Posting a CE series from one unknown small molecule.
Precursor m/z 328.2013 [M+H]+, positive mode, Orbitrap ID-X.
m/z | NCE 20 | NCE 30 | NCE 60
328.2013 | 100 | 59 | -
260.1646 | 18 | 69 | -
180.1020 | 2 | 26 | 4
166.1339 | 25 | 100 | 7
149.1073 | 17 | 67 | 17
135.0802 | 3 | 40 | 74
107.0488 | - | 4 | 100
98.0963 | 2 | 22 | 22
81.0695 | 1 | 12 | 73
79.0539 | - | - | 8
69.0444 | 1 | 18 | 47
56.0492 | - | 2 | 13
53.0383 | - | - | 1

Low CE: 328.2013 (C19H26N3O2+) most intense. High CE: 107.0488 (C7H7O+) most intense.
Question: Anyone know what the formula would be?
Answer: C19H25N3O2
Question: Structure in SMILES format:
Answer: CCOc1ccc(CC(=O)NC2CCC(n3cccn3)CC2)cc1
